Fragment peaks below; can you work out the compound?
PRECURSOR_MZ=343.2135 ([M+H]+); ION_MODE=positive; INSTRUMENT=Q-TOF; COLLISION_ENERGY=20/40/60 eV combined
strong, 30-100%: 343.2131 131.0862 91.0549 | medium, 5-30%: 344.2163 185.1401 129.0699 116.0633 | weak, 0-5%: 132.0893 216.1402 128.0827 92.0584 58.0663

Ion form [M+H]+; neutral M computed as 343.2135 - 1.0073 = 342.2062.
Candidates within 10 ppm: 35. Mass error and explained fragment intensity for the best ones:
C16H27FN4O3 -1.4 ppm, 85%
C19H26N4O2 +1.9 ppm, 89%
C12H23FN10O +6.4 ppm, 89%
C15H22N10 +9.7 ppm, 84%
Fragment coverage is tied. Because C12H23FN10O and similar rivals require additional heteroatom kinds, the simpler C19H26N4O2 is chosen (+1.9 ppm; RDBE 9).
The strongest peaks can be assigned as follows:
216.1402 C14H18NO+, loss of C5H9N3O
185.1401 C8H17N4O+, loss of C11H10O
131.0862 C10H11+, loss of C9H16N4O2
129.0699 C10H9+, loss of C9H18N4O2
116.0633 C9H8+, loss of C10H19N4O2
91.0549 C7H7+, loss of C12H20N4O2; benzyl/tropylium
These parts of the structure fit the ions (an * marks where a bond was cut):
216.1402 *C(C)(C)NC(=O)C1CCCc2ccccc21
185.1401 *NC(C)(C)c1noc(CN(C)C)n1
131.0862 *C1CCCc2ccccc21
129.0699 *C1CCCc2ccccc21
Verdict: CN(C)Cc1nc(C(C)(C)NC(=O)C2CCCc3ccccc32)no1 (formula C19H26N4O2).
